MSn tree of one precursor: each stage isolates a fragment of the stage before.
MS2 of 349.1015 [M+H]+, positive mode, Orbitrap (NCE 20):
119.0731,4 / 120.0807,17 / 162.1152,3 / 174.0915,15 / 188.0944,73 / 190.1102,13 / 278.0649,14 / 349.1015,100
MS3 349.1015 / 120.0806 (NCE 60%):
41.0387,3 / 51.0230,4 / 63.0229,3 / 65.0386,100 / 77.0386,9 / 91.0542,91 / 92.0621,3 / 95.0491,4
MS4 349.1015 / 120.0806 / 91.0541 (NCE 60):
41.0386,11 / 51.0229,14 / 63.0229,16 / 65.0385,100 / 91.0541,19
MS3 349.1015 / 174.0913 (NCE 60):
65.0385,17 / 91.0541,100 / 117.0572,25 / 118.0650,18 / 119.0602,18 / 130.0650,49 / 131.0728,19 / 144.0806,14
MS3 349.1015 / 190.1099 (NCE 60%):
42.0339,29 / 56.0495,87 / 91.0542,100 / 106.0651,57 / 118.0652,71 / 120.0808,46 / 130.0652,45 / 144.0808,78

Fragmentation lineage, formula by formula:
C17H18FN2O3S+, minus C9H8FNO3S gives C8H10N+, minus CH3N gives C7H7+
C17H18FN2O3S+, minus C6H6FNO2S gives C11H12NO+
C17H18FN2O3S+, minus C6H4FO2S gives C11H14N2O+
Give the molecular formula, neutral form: C17H17FN2O3S. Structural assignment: Cc1ccc(N2CCC(NS(=O)(=O)c3cccc(F)c3)C2=O)cc1. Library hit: 3-FLUORO-N-[1-(4-METHYLPHENYL)-2-OXOPYRROLIDIN-3-YL]BENZENE-1-SULFONAMIDE.
